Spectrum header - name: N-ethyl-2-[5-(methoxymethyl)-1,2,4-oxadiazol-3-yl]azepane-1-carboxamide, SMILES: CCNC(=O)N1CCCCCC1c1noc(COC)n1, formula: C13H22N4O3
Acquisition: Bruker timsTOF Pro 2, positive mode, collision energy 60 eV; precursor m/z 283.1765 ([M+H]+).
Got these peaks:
mz,intensity
77.0381,2
79.0541,5
80.0491,4
81.0697,8
96.0810,3
98.0965,100
CCS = 163.8
